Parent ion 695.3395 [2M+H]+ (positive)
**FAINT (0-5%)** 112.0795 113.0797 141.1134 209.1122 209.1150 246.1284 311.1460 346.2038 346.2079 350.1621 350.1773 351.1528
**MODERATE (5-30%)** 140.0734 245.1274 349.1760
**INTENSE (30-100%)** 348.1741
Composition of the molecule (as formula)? C18H25N3O2S
Identify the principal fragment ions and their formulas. 348.1741 C18H26N3O2S+
Structure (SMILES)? CC(=O)N1CCCC1C(=O)Nc1cccc(CN2CCSCC2)c1
Which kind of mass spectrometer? Bruker timsTOF Pro 2
Collision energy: 40 eV
Collision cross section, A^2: 251.8
